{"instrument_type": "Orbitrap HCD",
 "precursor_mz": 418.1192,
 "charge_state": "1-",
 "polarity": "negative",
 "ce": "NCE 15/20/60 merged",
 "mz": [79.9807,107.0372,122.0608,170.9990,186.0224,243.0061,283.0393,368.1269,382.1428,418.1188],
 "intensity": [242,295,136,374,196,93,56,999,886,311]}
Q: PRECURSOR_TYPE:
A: [M+Cl]-
Q: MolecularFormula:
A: C17H25N3O5S
Q: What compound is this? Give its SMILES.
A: C=CCN1CCCC1CNC(=O)c1cc(S(N)(=O)=O)cc(OC)c1OC
Q: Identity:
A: Veralipride
